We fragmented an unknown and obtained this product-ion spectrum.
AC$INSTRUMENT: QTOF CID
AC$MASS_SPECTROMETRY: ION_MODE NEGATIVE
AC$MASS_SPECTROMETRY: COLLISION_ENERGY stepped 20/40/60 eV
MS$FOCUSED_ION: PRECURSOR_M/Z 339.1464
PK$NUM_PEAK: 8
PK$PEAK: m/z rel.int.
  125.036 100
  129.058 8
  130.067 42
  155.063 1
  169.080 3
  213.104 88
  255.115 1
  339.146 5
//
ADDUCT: [M-H]-
NEUTRAL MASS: 340.1535
FORMULA: C18H20N4O3
SMILES: Cc1ccc2cc(C(=O)N3CC(C)OC(c4nc(C)no4)C3)[nH]c2c1
NAME: 6-methyl-2-[(2R,6R)-2-methyl-6-(3-methyl-1,2,4-oxadiazol-5-yl)morpholine-4-carbonyl]-1H-indole
